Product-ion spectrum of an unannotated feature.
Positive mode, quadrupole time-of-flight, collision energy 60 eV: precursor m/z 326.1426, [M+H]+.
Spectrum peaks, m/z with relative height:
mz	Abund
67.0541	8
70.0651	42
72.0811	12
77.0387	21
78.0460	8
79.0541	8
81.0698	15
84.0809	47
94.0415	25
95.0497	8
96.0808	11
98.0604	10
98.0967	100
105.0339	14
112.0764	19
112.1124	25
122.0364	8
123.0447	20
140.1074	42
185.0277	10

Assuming [M+H]+, subtracting the adduct gives 326.1426 - 1.0073 = 325.1353 Da for the neutral.
38 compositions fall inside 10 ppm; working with C16H23NO4S (+1.7 ppm; RDBE 6).
Peak-by-peak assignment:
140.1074 C8H14NO+, loss of C8H10O3S
112.1124 C7H14N+, loss of C9H10O4S
98.0967 C6H12N+, loss of C10H12O4S
94.0415 C6H6O+, loss of C10H18NO3S
84.0809 C5H10N+, loss of C11H14O4S
77.0387 C6H5+, loss of C10H19NO4S; phenyl
70.0651 C4H8N+, loss of C12H16O4S
Pieces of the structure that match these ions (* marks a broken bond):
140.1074 *C(=O)N1CCCCCCC1
112.1124 *N1CCCCCCC1
94.0415 *Oc1cccc(*)c1
77.0387 *c1cccc(*)c1
What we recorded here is 1-(azocan-1-yl)-2-(3-methanesulfonylphenoxy)ethan-1-one, with formula C16H23NO4S and SMILES CS(=O)(=O)c1cccc(OCC(=O)N2CCCCCCC2)c1.
